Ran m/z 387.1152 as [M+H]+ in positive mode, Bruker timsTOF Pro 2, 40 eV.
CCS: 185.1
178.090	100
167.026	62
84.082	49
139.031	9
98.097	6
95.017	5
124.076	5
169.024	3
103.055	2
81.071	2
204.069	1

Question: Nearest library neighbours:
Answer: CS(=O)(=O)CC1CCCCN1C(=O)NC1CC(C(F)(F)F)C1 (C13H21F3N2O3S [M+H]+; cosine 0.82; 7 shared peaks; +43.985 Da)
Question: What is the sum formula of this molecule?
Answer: C17H23ClN2O4S
Question: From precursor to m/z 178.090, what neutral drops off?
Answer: C10H8ClNO2
Question: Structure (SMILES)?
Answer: CS(=O)(=O)CC1CCCCN1C(=O)NCc1cc(Cl)cc2c1OCC2
